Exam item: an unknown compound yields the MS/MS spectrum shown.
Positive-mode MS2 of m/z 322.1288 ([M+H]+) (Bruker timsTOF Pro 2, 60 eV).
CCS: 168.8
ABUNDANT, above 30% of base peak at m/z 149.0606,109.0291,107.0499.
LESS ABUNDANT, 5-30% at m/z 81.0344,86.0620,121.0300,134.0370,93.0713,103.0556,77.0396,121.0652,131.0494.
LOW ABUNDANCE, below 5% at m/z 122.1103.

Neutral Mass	321.1212
Fragments	149.0606 C9H9O2+, 109.0291 C6H5O2+, 107.0499 C7H7O+
Formula	C16H19NO6
Rdbe	8
Groups	carboxylic acid, amide, benzene ring, morpholine
Smiles	CC1Oc2ccccc2OC1C(=O)N1CCOCC1CC(=O)O
